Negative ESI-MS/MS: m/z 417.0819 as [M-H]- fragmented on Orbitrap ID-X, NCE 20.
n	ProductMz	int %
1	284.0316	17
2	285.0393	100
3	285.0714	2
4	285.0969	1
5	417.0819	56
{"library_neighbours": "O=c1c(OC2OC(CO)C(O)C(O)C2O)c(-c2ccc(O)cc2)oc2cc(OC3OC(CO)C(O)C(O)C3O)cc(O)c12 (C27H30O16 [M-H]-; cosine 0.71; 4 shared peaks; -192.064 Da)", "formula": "C20H18O10", "np_class": "Shikimates and Phenylpropanoids > Flavonoids > Flavonols", "smiles": "O=c1c(OC2OC(CO)C(O)C2O)c(-c2ccc(O)cc2)oc2cc(O)cc(O)c12", "name": "Juglanin", "reported_from": "Rosa gallica, Polygonum aviculare, Phlebodium decumanum, Rosa rugosa and others"}
